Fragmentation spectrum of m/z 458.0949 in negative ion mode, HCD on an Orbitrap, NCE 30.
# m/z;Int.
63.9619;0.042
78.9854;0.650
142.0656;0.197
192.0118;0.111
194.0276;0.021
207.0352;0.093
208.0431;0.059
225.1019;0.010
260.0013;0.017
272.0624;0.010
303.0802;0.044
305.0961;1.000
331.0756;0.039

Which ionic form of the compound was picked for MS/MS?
[M-H]-
What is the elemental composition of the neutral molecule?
C22H22ClN3O4S
SMILES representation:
Clc1cccc(NC(=O)CS(=O)(=O)c2cn(CC(=O)N3CCCC3)c3ccccc23)c1
